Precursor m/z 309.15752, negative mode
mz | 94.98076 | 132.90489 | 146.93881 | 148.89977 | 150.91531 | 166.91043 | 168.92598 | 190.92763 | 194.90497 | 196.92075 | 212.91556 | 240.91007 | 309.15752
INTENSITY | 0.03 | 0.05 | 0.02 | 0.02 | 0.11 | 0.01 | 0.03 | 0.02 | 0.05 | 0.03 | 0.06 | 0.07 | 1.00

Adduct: [M+Cl]-
Candidate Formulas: C14H27FN2S (+0.8 ppm), C13H26N2O4 (-4.2 ppm)
Formula: C13H26N2O4
Instrument: Orbitrap ID-X, MSn scans merged into one pseudo-MS2
Collision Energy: NCE 15/20/40/60 merged
